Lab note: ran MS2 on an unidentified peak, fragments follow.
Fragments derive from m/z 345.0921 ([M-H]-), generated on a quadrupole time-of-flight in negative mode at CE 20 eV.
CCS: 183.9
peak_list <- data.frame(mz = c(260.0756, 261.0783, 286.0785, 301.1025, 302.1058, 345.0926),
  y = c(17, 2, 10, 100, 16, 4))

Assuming [M-H]-, what neutral mass results? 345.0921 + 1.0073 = 346.0994 Da.
Formula: C17H18N2O4S, +1.9 ppm, RDBE 10 (one of 92 candidates at 10 ppm).
Product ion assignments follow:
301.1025 C16H17N2O2S-, loss of carbon dioxide (CO2)
286.0785 C15H14N2O2S-, loss of C2H3O2
Annotation: COc1cc(C2(C(=O)NCc3nc(C(=O)O)cs3)CC2)ccc1C, C17H18N2O4S
